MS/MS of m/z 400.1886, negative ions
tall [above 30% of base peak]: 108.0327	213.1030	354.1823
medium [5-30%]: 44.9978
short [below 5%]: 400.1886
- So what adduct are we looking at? [M+HCOO]-
- Possible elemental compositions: C14H31Cl2N5O (-0.5 ppm), C20H25N3O3 (+2.3 ppm), C18H27F2N3S (+2.9 ppm); 23 CHNOPSFCl formulas within 5 ppm
- Which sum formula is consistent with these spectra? C20H25N3O3
- What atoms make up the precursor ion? C21H26N3O5-
- Structure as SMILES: Cc1cccc(Oc2ccc(NC(=O)NC3(C)CCOCC3)cn2)c1C
- Instrument: Orbitrap ID-X
- Collision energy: merged NCE 15/20/60
